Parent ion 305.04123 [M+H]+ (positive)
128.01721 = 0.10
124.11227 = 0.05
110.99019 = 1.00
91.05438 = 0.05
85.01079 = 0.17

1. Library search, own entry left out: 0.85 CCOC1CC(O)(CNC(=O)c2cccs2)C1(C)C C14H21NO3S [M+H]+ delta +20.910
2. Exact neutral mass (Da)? 304.0340
3. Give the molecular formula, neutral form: C14H12N2O2S2
4. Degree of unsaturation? 10
5. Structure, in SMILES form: CC(=O)c1cccc(NC(=S)NC(=O)c2cccs2)c1
6. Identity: N-[(3-acetylphenyl)carbamothioyl]thiophene-2-carboxamide
7. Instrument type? Orbitrap ID-X
8. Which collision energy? 60% (normalized)
